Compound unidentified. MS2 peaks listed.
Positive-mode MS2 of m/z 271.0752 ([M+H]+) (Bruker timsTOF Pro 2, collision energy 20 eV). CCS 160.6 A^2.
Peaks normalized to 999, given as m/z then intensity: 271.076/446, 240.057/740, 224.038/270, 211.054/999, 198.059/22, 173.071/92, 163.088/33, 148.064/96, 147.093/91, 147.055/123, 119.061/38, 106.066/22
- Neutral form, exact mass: 270.0674
- What's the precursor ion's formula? C11H15N2O4S+
- For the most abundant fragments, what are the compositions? 240.057 C10H12N2O3S+, 224.038 C10H10NO3S+, 211.054 C9H11N2O2S+, 173.071 C10H9N2O+, 148.064 C8H8N2O+, 147.093 C9H11N2+, 147.055 C8H7N2O+, 119.061 C7H7N2+
- Fragment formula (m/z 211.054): C9H11N2O2S+
- Name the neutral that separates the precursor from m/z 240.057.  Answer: CH3O
- Best-fit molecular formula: C11H14N2O4S
- RDBE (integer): 6
- Functional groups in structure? amide; aniline nitrogen; sulfonamide; benzene ring
- Enter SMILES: CONC(=O)c1ccc(N2CCCS2(=O)=O)cc1
